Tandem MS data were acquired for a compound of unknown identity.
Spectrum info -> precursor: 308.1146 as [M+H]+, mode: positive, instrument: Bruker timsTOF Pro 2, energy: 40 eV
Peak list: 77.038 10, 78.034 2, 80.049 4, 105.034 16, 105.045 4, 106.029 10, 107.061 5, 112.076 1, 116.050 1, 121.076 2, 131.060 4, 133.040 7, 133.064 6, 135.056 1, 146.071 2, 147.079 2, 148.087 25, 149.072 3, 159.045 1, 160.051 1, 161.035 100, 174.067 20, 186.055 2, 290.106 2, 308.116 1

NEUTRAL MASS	307.1069
FRAGMENTS	174.067 C9H8N3O+; 161.035 C8H5N2O2+; 148.087 C8H10N3+; 133.040 C7H5N2O+; 131.060 C8H7N2+; 107.061 C6H7N2+; 105.045 C6H5N2+; 77.038 C6H5+
DIAGNOSTIC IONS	77.038 = phenyl
FORMULA	C16H13N5O2
RDBE	13
GROUPS	amide; benzene ring; furan; pyrazole
SMILES	Cn1ncc2ccc(NC(=O)c3cc(-c4ccco4)[nH]n3)cc21
